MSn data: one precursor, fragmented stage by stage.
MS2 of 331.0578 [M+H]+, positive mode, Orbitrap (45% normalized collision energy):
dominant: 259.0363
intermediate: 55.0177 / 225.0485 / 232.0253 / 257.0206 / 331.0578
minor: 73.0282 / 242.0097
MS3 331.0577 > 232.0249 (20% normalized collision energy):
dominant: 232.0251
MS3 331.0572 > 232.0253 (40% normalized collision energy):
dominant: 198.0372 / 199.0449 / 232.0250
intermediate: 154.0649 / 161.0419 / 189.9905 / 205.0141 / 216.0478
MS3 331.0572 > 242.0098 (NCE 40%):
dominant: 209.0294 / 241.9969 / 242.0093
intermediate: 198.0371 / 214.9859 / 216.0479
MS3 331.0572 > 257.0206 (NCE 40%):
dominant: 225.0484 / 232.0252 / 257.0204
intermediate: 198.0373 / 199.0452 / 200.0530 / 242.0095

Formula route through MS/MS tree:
C16H15N2O2S2+ -(C3H7NO2)-> C13H8NS2+
C16H15N2O2S2+ -(C3H6O2)-> C13H9N2S2+
Candidate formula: C16H14N2O2S2
Which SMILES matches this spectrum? c1(SCCC(=O)O)ncnc2scc(-c3ccc(C)cc3)c12
Identify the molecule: TTP 22
